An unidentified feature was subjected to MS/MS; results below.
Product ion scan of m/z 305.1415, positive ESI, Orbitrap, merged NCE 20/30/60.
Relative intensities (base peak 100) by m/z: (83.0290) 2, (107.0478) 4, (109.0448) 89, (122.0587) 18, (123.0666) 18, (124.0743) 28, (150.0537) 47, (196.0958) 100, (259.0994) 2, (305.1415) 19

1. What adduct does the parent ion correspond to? [M+H]+
2. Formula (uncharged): C15H17FN4O2
3. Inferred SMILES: CCOC(=O)Nc1ccc(NCc2ccc(F)cc2)nc1N
4. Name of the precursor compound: Flupirtine
